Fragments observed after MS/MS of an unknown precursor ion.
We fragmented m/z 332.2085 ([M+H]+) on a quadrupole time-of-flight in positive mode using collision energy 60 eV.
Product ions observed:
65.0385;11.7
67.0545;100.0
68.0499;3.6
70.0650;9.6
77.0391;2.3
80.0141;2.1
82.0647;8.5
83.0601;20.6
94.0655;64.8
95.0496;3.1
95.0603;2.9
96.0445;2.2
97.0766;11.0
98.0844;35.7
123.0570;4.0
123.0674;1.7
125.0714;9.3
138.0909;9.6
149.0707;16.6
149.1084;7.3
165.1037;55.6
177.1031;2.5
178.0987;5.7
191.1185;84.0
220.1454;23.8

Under [M+H]+, neutral M equals 332.2085 - 1.0073 = 331.2012 Da.
formula_candidates=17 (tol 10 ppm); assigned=C17H25N5O2; error=+1.2 ppm; rdbe=8
Taking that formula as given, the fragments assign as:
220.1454 C12H18N3O+, loss of C5H8N2O
191.1185 C11H15N2O+, loss of C6H11N3O
165.1037 C9H13N2O+, loss of C8H13N3O
149.0707 C8H9N2O+, loss of C9H17N3O
98.0844 C5H10N2+, loss of C12H16N3O2
94.0655 C6H8N+, loss of C11H18N4O2
83.0601 C4H7N2+, loss of C13H19N3O2
67.0545 C5H7+, loss of C12H19N5O2
65.0385 C5H5+, loss of C12H21N5O2
Parts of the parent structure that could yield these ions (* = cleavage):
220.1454 *CN1CCN(C(=O)C2(C#N)CCCC2)CC1
191.1185 *CCN(CC*)C(=O)C1(C#N)CCCC1
98.0844 *CN1CCN(*)CC1
94.0655 *C1(C#N)CCCC1
Solution: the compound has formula C17H25N5O2 and SMILES CC(C)c1noc(CN2CCN(C(=O)C3(C#N)CCCC3)CC2)n1.
